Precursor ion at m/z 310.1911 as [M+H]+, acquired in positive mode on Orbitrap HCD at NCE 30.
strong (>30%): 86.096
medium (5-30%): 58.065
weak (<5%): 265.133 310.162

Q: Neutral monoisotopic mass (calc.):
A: 309.1841
Q: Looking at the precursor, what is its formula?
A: C19H24N3O+
Q: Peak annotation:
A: 265.133 C17H17N2O+; 86.096 C5H12N+; 58.065 C3H8N+
Q: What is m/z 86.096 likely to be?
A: C5H12N+
Q: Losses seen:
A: C2H7N (dimethylamine or ethylamine) to 265.133
Q: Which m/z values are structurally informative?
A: 58.065 = dimethyliminium
Q: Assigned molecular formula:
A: C19H23N3O
Q: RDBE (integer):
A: 10
Q: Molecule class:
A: Indazoles
Q: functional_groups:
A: tertiary amine, benzene ring, pyrazole
Q: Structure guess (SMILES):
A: CN(C)CCCOc1nn(Cc2ccccc2)c2ccccc12
Q: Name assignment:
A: Benzydamine
